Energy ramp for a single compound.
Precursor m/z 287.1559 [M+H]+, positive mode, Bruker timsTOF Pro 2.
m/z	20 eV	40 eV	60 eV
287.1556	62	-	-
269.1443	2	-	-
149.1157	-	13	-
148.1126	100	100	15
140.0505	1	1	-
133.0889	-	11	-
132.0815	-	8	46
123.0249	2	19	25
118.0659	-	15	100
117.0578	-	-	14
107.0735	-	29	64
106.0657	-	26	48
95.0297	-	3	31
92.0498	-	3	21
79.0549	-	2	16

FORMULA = C17H19FN2O
SMILES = c1(C(=O)NC(c2ncccc2C)C(C)C)ccccc1F
